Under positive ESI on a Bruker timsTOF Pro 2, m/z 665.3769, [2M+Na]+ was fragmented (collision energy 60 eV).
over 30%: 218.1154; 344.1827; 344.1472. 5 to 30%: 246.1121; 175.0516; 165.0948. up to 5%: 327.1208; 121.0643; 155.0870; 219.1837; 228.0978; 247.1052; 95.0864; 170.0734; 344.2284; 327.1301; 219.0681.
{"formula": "C18H27NO4", "fragments": "344.1827 C18H27NNaO4+; 246.1121 C14H16NO3+; 218.1154 C11H17NNaO2+; 121.0643 C8H9O+", "diagnostic_ions": "121.0643 = methoxybenzyl", "smiles": "COc1cc(C)c(CN(C)C(=O)C2(O)CCCCC2)cc1OC"}
